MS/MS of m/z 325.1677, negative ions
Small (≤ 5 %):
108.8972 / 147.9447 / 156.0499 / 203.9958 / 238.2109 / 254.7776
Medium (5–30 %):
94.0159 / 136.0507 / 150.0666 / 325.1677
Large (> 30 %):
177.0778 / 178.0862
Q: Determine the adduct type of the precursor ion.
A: [M-H]-
Q: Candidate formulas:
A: C18H22N4O2 (+2.1 ppm), C14H27FO7 (+2.7 ppm), C17H27ClN2O2 (-3.5 ppm), C14H30O6S (-4.1 ppm), C13H28FN2O4P (-6.4 ppm); 33 CHNOPSFCl formulas within 10 ppm
Q: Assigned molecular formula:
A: C18H22N4O2
Q: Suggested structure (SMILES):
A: CC(C)(C(=O)N1CCN(C(=O)c2cn[nH]c2)CC1)c1ccccc1
Q: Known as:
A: 2-methyl-2-phenyl-1-[4-(1H-pyrazole-4-carbonyl)piperazin-1-yl]propan-1-one
Q: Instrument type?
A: Bruker timsTOF Pro 2
Q: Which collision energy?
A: 40 eV
Q: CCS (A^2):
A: 191.0
